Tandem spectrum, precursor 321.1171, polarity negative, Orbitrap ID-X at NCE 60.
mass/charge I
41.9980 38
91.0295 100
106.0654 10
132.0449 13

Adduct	[M-H]-
Formula	C15H16F2N4O2
Smiles	CNC(=O)c1ccc(C)c(NC(=O)c2cn(C)nc2C(F)F)c1
